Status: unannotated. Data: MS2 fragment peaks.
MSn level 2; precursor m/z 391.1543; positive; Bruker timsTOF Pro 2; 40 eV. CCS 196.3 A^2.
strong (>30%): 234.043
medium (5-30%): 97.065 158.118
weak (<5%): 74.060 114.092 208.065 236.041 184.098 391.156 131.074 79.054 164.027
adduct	[M+H]+
neutral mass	390.1459
precursor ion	C19H24ClN4O3+
fragments	234.043 C11H9ClN3O+; 158.118 C8H16NO2+; 97.065 C6H9O+
formula	C19H23ClN4O3
rdbe	10
groups	urea; benzene ring; morpholine; pyrazole; aryl chloride
smiles	Cc1cc(NC(=O)N2CCOC3(CCCOC3)C2)nn1-c1cccc(Cl)c1
